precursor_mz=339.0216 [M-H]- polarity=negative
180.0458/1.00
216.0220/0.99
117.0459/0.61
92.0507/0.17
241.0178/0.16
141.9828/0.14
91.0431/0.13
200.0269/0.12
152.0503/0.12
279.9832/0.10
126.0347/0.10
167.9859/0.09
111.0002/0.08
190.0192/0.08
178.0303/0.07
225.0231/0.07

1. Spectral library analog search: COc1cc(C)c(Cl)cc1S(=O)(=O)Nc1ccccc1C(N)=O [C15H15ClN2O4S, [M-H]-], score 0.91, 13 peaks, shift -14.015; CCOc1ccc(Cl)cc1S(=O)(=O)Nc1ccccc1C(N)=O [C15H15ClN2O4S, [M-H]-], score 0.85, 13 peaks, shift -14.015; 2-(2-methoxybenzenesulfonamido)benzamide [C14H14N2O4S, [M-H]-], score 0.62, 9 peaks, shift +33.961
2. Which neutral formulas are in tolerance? C21H9O3P (-0.2 ppm), C14H13ClN2O4S (+1.2 ppm), C11H17ClN2O4S2 (-8.7 ppm); 131 CHNOPSFCl formulas within 10 ppm
3. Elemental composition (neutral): C14H13ClN2O4S
4. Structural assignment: COc1ccc(Cl)cc1S(=O)(=O)Nc1ccccc1C(N)=O
5. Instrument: Bruker timsTOF Pro 2
6. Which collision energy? 60 eV
7. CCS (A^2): 168.6
